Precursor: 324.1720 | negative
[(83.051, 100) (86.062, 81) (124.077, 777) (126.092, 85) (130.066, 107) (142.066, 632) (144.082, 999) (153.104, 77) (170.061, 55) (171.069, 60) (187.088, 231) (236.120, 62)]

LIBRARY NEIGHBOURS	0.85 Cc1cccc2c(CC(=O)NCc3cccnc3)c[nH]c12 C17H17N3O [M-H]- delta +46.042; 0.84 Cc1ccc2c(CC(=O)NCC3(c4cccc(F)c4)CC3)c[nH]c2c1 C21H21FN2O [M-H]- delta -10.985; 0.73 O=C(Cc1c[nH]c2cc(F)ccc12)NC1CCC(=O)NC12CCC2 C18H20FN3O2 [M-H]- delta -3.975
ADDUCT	[M-H]-
FORMULA	C19H23N3O2
PRECURSOR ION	C19H22N3O2-
FRAGMENTS	236.120 C15H14N3-; 187.088 C11H11N2O-; 153.104 C8H13N2O-; 144.082 C10H10N-; 142.066 C10H8N-; 130.066 C9H8N-; 126.092 C7H12NO-; 124.077 C7H10NO-
SMILES	CCCc1nc(C)c(CNC(=O)Cc2c[nH]c3c(C)cccc23)o1
NAME	2-(7-methyl-1H-indol-3-yl)-N-[(4-methyl-2-propyl-1,3-oxazol-5-yl)methyl]acetamide
INSTRUMENT	Bruker timsTOF Pro 2
COLLISION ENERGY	40 eV
CCS	180.5
